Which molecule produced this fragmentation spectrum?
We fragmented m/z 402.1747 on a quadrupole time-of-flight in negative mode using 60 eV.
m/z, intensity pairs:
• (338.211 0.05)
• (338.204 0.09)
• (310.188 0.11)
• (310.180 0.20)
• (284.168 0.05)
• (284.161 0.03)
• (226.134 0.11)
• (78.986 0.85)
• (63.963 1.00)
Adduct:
[M-H]-
Q: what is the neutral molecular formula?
C22H29NO4S
Functional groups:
amide, sulfone, methoxy, benzene ring
SMILES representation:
C1C2CC3CC(C(=O)NC4CCS(=O)(=O)C4)(C2)CC1(c1ccc(OC)cc1)C3
